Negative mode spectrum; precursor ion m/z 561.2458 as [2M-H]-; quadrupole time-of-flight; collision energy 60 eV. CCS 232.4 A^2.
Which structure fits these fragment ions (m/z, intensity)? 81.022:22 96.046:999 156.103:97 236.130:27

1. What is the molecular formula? C14H19NO5
2. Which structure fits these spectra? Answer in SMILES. CC1CCC(CCC(=O)NCc2ccc(C(=O)O)o2)O1
3. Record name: 5-{[3-(5-methyloxolan-2-yl)propanamido]methyl}furan-2-carboxylic acid
